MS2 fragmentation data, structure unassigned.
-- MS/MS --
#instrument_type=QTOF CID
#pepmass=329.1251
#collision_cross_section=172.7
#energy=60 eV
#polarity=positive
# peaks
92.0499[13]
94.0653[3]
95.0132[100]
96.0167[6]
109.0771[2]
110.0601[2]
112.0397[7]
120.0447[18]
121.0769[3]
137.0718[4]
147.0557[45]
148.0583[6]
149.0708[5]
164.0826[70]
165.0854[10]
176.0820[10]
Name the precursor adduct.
[M+H]+
Predicted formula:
C16H16N4O4
What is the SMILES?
c1(C)c(C)oc2ncnc(NC(=O)CCNC(=O)c3ccco3)c12
